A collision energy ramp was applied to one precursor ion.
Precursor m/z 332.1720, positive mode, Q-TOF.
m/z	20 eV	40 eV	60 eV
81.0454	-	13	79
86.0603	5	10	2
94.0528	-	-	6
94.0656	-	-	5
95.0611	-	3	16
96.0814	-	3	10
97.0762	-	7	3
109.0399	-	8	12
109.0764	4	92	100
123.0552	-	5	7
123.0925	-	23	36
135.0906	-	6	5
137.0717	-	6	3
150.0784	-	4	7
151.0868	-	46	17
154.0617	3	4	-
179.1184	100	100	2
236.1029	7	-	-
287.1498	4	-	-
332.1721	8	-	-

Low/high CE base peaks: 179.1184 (C10H15N2O+) / 109.0764 (C6H9N2+).
Adduct	[M+H]+
Fragments	179.1184 C10H15N2O+, 151.0868 C8H11N2O+, 123.0925 C7H11N2+, 109.0764 C6H9N2+, 109.0399 C5H5N2O+, 95.0611 C5H7N2+, 81.0454 C4H5N2+
Formula	C16H21N5O3
Smiles	CCn1cc(C2OCCCC2NC(=O)c2cc(C)nc(O)n2)cn1
